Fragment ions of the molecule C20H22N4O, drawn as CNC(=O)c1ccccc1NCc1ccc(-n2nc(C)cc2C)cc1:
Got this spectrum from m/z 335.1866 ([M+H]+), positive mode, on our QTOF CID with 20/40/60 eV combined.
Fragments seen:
**High** 185.108 [C12H13N2+]
**Mid** 117.070 115.054 144.081
**Low** 143.074 91.054 [C7H7+] 158.097 116.050 [C8H6N+] 142.078
Collision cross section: 173.2
